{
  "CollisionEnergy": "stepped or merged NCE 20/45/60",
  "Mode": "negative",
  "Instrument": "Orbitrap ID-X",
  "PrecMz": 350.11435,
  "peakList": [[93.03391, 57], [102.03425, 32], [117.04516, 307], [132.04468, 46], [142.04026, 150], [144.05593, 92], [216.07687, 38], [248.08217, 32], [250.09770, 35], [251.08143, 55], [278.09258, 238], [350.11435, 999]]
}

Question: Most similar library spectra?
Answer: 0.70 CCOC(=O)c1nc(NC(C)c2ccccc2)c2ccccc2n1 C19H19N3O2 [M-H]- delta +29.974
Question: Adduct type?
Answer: [M-H]-
Question: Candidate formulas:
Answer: C19H17N3O4 (-0.8 ppm), C19H23ClFNS (-2.1 ppm), C14H20F3N3O2S (-3.4 ppm), C20H13N7 (-4.6 ppm); 37 CHNOPSFCl formulas within 5 ppm
Question: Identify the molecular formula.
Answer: C19H17N3O4
Question: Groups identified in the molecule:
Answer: ester; benzene ring; pyrimidine
Question: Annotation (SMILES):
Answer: CCOC(=O)c1nc(NCc2ccc3c(c2)OCO3)c2ccccc2n1
Question: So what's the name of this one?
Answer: ETHYL 4-{[(2H-1,3-BENZODIOXOL-5-YL)METHYL]AMINO}QUINAZOLINE-2-CARBOXYLATE
